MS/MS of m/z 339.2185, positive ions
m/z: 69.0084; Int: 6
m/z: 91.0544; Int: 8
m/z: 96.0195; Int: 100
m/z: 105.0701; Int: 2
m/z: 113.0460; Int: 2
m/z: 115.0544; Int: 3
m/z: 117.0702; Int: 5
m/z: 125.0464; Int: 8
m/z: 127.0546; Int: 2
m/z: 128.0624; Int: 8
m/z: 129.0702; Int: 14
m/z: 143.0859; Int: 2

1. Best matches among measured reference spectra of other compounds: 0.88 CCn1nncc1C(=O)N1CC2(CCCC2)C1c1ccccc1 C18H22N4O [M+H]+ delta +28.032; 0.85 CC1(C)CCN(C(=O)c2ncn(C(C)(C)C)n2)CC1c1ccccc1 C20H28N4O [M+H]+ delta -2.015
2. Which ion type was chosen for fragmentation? [M+H]+
3. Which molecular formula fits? C20H26N4O
4. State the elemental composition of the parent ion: C20H27N4O+
5. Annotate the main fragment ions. 129.0702 C10H9+, 96.0195 C3H2N3O+, 91.0544 C7H7+
6. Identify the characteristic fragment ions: 91.0544 = benzyl/tropylium
7. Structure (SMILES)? CC(C)(C)n1cnc(C(=O)N2CC3(CCCC3)C2c2ccccc2)n1
8. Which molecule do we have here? 2-(1-tert-butyl-1H-1,2,4-triazole-3-carbonyl)-1-phenyl-2-azaspiro[3.4]octane
9. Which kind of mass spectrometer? Bruker timsTOF Pro 2
10. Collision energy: 60 eV
11. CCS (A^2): 187.4
